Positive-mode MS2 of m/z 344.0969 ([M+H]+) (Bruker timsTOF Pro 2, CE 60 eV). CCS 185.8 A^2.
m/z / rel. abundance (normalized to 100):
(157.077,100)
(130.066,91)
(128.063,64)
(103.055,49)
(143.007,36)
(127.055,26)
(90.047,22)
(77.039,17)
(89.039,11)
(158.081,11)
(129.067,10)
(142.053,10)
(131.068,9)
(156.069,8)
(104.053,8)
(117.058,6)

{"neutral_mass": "343.0888", "formula": "C18H15ClFN3O", "rdbe": "12", "smiles": "O=C(Cc1c(F)cccc1Cl)NCc1ccc(-n2cccn2)cc1"}
